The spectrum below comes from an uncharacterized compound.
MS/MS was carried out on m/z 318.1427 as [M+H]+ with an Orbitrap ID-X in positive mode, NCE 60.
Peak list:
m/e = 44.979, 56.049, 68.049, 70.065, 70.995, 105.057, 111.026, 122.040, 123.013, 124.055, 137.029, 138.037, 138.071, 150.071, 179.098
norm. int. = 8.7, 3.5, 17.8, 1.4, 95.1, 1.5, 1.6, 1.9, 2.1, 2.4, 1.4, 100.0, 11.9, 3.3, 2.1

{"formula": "C17H20FN3S", "smiles": "Fc1ccccc1N1CCN(Cc2csc(C3CC3)n2)CC1"}
